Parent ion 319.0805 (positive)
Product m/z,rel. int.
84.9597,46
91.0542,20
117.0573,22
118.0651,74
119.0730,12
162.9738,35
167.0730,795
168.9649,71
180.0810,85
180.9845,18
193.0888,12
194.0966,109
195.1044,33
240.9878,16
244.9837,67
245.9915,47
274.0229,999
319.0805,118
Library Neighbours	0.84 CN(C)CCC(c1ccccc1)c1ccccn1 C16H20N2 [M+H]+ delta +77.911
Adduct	[M+H]+
Formula	C16H19BrN2
Precursor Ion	C16H20BrN2+
Fragments	274.0229 C14H13BrN+, 194.0966 C14H12N+, 167.0730 C12H9N+
Class	Organoheterocyclic compounds > Pyridines and derivatives > Pheniramines
Name	Brompheniramine
Smiles	CN(C)CCC(c1ccc(Br)cc1)c1ccccn1
Instrument	Orbitrap ID-X
Collision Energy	NCE 15/20/60 merged
